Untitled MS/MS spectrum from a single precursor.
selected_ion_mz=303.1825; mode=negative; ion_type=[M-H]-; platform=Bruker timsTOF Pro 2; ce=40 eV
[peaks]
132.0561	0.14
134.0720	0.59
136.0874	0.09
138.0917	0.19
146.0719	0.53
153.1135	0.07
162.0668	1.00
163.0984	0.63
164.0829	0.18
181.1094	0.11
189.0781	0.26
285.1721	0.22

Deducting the [M-H]- adduct from the precursor gives 303.1825 + 1.0073 = 304.1898 Da.
Q: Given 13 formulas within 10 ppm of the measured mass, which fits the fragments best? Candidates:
C16H24N4O2 -0.5 ppm, 100%
C14H29N2O3P -5.9 ppm, 54%
C14H23F3N4 +7.5 ppm, 78%
C12H20N10 +8.3 ppm, 95%
C16H24N4O2 explains m/z 285.1721 as C16H21N4O-, a fragment for which C12H20N10 has no subformula.
Best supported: C16H24N4O2, mass error -0.5 ppm, RDBE 7.
Sub-formulas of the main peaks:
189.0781 C9H9N4O-, loss of C7H14O
163.0984 C8H11N4-, loss of C8H12O2
162.0668 C8H8N3O-, loss of C8H15NO
146.0719 C8H8N3-, loss of C8H15NO2
134.0720 C7H8N3-, loss of C9H15NO2
Substructures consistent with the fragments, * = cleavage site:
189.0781 *C(=O)NCC1CC(c2nnc[nH]2)CC1*
163.0984 *NCC1CC(c2nnc[nH]2)CC1*
146.0719 *CC1CC(c2nnc[nH]2)CC1*
134.0720 *C1CC(c2nnc[nH]2)CC1*
The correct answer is 2-cyclopentylidene-N-{[(1S,2S,4R)-2-hydroxy-4-(4H-1,2,4-triazol-3-yl)cyclopentyl]methyl}propanamide, C16H24N4O2, SMILES CC(C(=O)NCC1CC(c2nnc[nH]2)CC1O)=C1CCCC1.
Stereochemistry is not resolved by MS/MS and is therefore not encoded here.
